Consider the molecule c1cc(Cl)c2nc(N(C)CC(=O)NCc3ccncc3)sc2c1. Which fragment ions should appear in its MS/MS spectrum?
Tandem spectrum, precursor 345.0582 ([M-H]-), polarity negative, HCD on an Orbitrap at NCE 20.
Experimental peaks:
s (30-100%): 196.994, 345.057
m (5-30%): 133.040, 167.967
